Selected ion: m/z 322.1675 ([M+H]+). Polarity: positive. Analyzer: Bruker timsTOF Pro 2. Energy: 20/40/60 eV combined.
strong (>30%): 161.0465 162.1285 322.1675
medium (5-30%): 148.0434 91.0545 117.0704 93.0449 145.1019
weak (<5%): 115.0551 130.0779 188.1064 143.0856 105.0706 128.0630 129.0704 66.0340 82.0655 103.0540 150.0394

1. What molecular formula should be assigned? C18H19N5O
2. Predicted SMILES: O=C(Nc1nnc2ccccn12)N1CCC(Cc2ccccc2)C1
3. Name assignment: 3-benzyl-N-{[1,2,4]triazolo[4,3-a]pyridin-3-yl}pyrrolidine-1-carboxamide
